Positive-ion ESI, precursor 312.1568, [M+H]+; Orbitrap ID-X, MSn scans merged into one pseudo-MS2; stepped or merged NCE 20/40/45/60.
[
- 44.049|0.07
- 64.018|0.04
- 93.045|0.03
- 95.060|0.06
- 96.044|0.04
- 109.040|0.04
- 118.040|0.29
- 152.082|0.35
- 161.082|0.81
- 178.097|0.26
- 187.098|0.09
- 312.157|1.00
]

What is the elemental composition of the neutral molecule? C15H17N7O
Top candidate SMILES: COc1ccnc(N2CCN(c3ncnc4[nH]ccc34)CC2)n1
